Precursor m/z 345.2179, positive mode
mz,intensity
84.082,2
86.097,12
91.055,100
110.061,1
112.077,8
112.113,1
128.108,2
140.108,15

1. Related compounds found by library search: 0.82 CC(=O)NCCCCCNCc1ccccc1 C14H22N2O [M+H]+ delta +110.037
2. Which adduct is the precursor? [M+H]+
3. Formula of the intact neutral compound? C20H28N2O3
4. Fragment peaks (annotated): 140.108 C8H14NO+; 112.077 C6H10NO+; 91.055 C7H7+; 86.097 C5H12N+
5. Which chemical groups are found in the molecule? amide, benzene ring, piperidine
6. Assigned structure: O=C(NCCC(=O)N1CCCCC1)C1CC(OCc2ccccc2)C1
7. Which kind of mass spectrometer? Bruker timsTOF Pro 2
8. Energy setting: 60 eV
9. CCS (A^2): 183.9
